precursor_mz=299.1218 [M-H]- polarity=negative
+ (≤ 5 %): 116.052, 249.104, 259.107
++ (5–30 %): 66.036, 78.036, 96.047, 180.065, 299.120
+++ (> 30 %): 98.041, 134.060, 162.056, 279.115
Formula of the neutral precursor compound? C14H18F2N2O3. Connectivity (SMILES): COc1cccc(CNC(=O)N2CC(F)(F)CC2CO)c1. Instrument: Bruker timsTOF Pro 2. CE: 20 eV. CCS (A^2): 167.5.
